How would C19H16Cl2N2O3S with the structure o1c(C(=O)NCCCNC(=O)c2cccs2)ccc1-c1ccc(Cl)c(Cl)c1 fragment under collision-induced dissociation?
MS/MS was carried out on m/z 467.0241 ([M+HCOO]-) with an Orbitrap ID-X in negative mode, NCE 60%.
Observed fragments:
strong (>30%): 41.998 [CNO-] 82.995 [C4H3S-] 168.961
medium (5-30%): 44.998 210.971
weak (<5%): 41.003 [C2HO-] 152.017 [C7H6NOS-] 182.977 [C9H5Cl2-]
